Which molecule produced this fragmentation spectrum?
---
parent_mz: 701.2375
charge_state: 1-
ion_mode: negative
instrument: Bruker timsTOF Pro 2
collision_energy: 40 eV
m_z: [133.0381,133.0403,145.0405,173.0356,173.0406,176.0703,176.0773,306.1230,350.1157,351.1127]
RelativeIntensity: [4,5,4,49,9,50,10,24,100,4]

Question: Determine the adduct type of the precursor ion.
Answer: [2M-H]-
Question: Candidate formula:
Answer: C19H17N3O4
Question: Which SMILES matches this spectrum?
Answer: O=C(O)C1Cc2ccccc2CN1C(=O)Cn1c(=O)[nH]c2ccccc21
